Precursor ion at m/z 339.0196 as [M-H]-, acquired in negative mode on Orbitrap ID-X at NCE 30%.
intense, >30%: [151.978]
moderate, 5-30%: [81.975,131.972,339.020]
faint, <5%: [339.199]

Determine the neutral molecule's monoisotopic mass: 340.0276
Proposed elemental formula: C10H11F3N4O2S2
Which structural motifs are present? sulfonamide; pyrazole; thiazole; trifluoromethyl
Suggested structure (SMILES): Cc1cnn(C)c1S(=O)(=O)NCc1nc(C(F)(F)F)cs1
